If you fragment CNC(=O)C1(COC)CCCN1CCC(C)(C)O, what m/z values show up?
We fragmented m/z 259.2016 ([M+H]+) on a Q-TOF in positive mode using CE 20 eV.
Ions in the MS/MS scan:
114.0920; 37
141.1031; 3
153.1033; 12
173.1293; 20
182.1547; 9
185.1292; 72
200.1653; 100
227.1759; 14
241.1917; 12
259.2025; 73
CCS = 158.2
